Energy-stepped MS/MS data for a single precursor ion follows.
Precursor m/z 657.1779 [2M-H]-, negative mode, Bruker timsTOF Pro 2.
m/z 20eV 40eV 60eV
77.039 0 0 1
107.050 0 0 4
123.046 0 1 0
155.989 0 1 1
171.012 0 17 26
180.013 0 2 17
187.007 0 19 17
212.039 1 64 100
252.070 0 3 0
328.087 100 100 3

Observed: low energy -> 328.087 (C14H18NO6S-) base peak; high energy -> 212.039 (C9H10NO3S-) base peak.
Fragments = 328.087 C14H18NO6S-, 212.039 C9H10NO3S-, 187.007 C7H7O4S-, 180.013 C8H6NO2S-, 171.012 C7H7O3S-
Formula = C14H19NO6S
Name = 4-(2-methoxybenzenesulfonyl)-6,6-dimethylmorpholine-3-carboxylic acid
Smiles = COc1ccccc1S(=O)(=O)N1CC(C)(C)OCC1C(=O)O
